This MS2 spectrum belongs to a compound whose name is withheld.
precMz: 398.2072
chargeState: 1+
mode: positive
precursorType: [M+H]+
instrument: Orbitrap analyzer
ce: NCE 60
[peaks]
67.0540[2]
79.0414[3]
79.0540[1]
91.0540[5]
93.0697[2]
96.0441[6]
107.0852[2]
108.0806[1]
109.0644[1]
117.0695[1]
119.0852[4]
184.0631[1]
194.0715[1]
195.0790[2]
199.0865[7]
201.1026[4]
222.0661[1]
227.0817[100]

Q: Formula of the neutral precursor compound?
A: C22H27N3O4
Q: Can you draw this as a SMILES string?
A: Cc1cc(Oc2ccncc2)ccc1NC(=O)NCC12CCC(CO)(CC1)OC2
